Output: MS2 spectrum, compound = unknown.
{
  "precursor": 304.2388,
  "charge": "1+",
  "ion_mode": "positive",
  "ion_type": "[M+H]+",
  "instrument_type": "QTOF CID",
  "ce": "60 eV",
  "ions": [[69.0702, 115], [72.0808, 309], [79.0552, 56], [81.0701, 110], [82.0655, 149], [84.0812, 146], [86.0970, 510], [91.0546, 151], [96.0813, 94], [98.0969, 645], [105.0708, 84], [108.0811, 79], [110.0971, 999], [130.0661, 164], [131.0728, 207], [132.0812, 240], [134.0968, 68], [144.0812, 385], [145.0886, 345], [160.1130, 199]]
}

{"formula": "C18H29N3O", "groups": "amide, tertiary amine, aniline nitrogen, benzene ring, piperidine", "smiles": "CCCNC(=O)C(C)N1CCC(Nc2ccc(C)cc2)CC1"}
